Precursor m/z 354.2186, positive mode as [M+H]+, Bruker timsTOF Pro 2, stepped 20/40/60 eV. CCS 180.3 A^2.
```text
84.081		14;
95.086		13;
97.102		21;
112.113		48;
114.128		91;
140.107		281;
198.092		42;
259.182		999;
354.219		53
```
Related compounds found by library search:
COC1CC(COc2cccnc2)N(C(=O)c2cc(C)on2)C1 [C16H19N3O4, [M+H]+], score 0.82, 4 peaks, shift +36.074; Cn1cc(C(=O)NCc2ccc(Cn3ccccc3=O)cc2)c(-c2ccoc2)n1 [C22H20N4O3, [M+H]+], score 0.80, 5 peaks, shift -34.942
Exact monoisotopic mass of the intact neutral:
353.2103
Formula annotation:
C21H27N3O2
Interpreted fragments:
259.182 C16H23N2O+; 198.092 C13H12NO+; 140.107 C8H14NO+; 114.128 C7H16N+; 112.113 C7H14N+
What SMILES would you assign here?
O=C(NCc1ccc(Cn2ccccc2=O)cc1)N1CCCCCCC1
